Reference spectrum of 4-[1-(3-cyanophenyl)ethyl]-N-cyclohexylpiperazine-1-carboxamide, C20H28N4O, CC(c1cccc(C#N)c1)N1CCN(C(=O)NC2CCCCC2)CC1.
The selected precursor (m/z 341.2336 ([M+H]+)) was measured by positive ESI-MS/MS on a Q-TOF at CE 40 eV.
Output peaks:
130.0657	100	C9H8N+
87.0925	59	C4H11N2+
216.1503	13	C13H18N3+
103.0552	12	C8H7+
85.0771	6	C4H9N2+
